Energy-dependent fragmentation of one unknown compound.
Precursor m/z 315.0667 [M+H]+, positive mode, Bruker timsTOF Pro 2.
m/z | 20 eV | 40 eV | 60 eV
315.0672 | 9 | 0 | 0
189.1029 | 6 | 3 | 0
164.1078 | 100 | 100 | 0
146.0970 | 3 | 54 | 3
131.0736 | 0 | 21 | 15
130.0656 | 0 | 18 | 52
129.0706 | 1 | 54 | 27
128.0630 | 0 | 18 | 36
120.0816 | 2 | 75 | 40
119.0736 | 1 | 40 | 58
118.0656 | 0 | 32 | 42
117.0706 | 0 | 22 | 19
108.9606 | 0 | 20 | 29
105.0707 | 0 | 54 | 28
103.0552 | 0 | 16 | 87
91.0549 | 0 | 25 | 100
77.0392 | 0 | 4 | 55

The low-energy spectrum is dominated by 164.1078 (C10H14NO+), the high-energy spectrum by 91.0549 (C7H7+).
Which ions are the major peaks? 164.1078 C10H14NO+; 146.0970 C10H12N+; 131.0736 C9H9N+; 130.0656 C9H8N+; 129.0706 C10H9+; 128.0630 C10H8+; 120.0816 C8H10N+; 119.0736 C8H9N+. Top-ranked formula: C14H16Cl2N2O2. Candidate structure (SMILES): O=C(NCC=C(Cl)Cl)N1CCOC(c2ccccc2)C1.
